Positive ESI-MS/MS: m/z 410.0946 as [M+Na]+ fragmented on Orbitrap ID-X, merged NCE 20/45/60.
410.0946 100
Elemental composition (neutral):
C22H17N3O2S
